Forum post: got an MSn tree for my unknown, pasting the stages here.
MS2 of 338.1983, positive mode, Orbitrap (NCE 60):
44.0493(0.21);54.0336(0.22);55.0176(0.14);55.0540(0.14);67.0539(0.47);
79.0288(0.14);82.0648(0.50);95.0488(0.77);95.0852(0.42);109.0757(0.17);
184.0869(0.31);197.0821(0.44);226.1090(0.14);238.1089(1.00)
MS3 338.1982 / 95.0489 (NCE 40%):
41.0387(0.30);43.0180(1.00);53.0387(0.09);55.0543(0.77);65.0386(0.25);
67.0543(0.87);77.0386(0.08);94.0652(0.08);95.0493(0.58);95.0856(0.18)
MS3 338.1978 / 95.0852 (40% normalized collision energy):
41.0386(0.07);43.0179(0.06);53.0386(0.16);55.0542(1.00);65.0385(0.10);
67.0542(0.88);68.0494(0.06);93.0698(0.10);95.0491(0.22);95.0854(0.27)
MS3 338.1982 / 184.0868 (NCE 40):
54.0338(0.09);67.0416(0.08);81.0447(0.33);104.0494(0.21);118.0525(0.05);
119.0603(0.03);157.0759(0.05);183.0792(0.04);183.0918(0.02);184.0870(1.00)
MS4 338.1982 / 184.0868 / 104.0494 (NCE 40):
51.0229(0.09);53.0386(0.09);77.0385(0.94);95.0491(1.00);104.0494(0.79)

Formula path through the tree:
C19H24N5O+, minus C13H17N5 gives C6H7O+
C19H24N5O+, minus C12H13N5O gives C7H11+
Selected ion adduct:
[M+H]+
What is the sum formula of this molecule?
C19H23N5O
Write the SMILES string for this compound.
c1(-c2ccccc2)nnc2ccc(N(C)CC3CCCCC3O)nn12
